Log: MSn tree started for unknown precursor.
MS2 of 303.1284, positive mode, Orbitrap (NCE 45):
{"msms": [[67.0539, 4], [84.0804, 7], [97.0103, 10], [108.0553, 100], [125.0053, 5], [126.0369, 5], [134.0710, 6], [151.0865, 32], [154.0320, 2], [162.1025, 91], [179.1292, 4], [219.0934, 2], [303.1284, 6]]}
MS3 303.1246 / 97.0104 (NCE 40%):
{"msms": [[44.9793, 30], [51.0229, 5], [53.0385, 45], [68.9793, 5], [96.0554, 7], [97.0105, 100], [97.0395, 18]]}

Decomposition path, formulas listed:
C15H19N4OS+, minus C10H14N4O gives C5H5S+
{"adduct": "[M+H]+", "formula": "C15H18N4OS", "smiles": "O=C(Cc1ccsc1)NCC1CCCN1c1ncccn1"}
